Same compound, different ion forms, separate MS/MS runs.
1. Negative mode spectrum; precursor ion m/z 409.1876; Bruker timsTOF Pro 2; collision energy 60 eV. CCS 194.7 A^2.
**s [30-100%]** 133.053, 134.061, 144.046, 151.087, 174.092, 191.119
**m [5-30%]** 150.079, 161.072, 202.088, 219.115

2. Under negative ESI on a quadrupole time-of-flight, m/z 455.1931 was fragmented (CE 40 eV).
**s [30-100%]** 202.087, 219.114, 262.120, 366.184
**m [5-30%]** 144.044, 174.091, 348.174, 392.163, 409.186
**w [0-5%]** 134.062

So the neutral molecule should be 410.1949 from 409.1876 as [M-H]-; 410.1949 from 455.1931 as [M+HCOO]-.
Which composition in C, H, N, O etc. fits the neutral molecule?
C22H26N4O4
Key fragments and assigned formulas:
from the [M-H]- precursor, 191.119 C11H15N2O-; 174.092 C11H12NO-; 151.087 C8H11N2O-; 144.046 C9H6NO-; 134.061 C8H8NO-
Suggested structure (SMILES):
CCC1Oc2cc(C(C)NC(=O)NCc3ccc(CC(N)=O)cc3)ccc2NC1=O
